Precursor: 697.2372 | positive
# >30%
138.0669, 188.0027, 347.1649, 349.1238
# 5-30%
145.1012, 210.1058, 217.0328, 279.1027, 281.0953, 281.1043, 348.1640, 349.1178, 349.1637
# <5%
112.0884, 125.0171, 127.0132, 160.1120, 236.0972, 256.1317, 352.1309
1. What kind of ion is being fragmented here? [2M+H]+
2. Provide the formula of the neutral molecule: C17H20N2O4S
3. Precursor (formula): C34H41N4O8S2+
4. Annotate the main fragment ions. 188.0027 C6H6NO4S+, 160.1120 C11H14N+, 145.1012 C11H13+
5. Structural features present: amide; sulfonamide; benzene ring; pyrrolidine; furan
6. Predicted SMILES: CNS(=O)(=O)c1cc(C(=O)N2CCC(c3ccccc3C)C2)co1
7. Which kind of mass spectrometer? Bruker timsTOF Pro 2
8. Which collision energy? 60 eV
9. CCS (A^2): 263.3
